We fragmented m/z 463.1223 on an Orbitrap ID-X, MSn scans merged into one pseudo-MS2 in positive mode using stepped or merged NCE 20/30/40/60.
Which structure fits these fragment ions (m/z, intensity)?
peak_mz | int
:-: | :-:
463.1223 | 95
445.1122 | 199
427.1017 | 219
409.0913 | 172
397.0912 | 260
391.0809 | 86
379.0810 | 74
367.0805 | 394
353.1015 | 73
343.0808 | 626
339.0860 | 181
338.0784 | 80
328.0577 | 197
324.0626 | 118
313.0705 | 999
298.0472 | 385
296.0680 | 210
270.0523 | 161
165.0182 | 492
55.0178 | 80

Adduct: [M+H]+
Formula: C22H22O11
Smiles: COc1cc(-c2cc(=O)c3c(O)c(C4OC(CO)C(O)C(O)C4O)c(O)cc3o2)ccc1O
Name: Isoscoparin
